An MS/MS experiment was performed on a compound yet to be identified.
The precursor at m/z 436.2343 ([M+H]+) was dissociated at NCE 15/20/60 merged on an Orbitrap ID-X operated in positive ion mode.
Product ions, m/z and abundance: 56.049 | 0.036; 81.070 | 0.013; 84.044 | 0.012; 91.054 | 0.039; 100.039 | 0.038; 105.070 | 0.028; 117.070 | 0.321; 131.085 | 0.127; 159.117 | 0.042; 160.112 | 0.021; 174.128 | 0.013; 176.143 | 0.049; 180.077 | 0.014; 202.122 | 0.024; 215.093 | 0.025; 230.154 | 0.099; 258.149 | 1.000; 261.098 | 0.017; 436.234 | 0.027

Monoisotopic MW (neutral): 435.2270. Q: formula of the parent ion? C24H30N5O3+. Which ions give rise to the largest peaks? 258.149 C16H20NO2+; 230.154 C15H20NO+; 176.143 C12H18N+; 131.085 C10H11+; 117.070 C9H9+. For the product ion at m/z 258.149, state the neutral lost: C8H10N4O. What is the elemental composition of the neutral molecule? C24H29N5O3. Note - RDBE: 13. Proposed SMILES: Cn1c(=O)n(C)c2nc(NC(=O)CCC(=O)N3CCC(C)(c4ccccc4)CC3)ccc21.
